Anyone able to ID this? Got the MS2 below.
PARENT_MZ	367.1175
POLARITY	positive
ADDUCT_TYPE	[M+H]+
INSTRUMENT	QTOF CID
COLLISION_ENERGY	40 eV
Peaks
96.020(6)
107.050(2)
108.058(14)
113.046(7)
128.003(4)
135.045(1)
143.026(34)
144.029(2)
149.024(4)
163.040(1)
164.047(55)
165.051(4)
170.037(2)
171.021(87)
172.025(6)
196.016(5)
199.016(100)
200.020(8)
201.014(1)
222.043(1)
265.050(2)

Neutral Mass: 366.1095
Fragments: 199.016 C9H8ClO3+; 171.021 C8H8ClO2+; 143.026 C7H8ClO+; 113.046 C3H5N4O+; 96.020 C3H2N3O+
Formula: C16H19ClN4O4
Groups: carboxylic acid; amide; methoxy; benzene ring; aryl chloride
Smiles: COc1ccc(C(NC(=O)c2ncn(C(C)(C)C)n2)C(=O)O)cc1Cl
